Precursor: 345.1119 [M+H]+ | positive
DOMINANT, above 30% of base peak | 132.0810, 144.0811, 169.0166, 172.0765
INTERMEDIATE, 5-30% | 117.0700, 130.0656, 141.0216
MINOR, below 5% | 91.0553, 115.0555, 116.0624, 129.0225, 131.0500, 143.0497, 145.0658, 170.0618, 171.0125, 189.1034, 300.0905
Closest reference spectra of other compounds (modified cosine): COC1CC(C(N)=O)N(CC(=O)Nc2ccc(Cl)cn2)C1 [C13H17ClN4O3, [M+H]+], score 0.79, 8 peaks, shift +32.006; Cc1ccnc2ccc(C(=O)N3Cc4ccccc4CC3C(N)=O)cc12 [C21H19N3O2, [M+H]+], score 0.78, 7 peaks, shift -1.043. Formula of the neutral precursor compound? C17H17ClN4O2. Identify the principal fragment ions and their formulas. 172.0765 C11H10NO+, 169.0166 C7H6ClN2O+, 132.0810 C9H10N+. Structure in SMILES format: N(C(=O)CN1Cc2ccccc2CC1C(N)=O)c1ccc(Cl)cn1. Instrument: Bruker timsTOF Pro 2. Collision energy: 40 eV. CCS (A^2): 178.7.
